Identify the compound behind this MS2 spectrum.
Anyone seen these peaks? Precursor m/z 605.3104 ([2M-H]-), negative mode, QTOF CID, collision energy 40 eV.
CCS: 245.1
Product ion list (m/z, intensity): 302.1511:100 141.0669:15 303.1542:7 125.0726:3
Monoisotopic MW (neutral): 303.1583. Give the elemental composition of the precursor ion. C32H41N6O6-. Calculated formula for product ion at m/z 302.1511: C16H20N3O3-. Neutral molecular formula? C16H21N3O3. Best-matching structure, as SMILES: CCCCC(=O)Nc1nonc1-c1ccc(OC(C)C)cc1.
